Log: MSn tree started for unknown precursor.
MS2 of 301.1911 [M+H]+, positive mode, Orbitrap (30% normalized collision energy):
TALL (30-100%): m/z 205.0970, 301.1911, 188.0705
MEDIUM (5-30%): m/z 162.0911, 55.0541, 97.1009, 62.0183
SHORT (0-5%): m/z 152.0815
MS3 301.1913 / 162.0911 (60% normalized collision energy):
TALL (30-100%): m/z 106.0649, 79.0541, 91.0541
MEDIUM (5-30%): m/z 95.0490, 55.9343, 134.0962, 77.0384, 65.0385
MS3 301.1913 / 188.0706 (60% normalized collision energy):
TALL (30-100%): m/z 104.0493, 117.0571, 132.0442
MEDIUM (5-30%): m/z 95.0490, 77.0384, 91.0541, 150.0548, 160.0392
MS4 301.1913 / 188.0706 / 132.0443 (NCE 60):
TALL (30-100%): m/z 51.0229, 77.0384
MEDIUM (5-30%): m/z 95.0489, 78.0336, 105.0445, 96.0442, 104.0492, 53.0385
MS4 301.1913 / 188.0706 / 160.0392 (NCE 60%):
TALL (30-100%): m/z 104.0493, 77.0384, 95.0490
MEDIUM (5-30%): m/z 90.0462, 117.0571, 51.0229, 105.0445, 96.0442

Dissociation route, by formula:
C18H25N2O2+, minus C8H13NO gives C10H12NO+
C18H25N2O2+, minus C7H15N gives C11H10NO2+, minus C3H4O gives C8H6NO+
C18H25N2O2+, minus C7H15N gives C11H10NO2+, minus C2H4 gives C9H6NO2+
FORMULA: C18H24N2O2
SMILES: CCN1C(=O)Cc2cc(C(=O)NC3CCCCCC3)ccc21
NAME: N-CYCLOHEPTYL-1-ETHYL-2-OXO-2,3-DIHYDRO-1H-INDOLE-5-CARBOXAMIDE
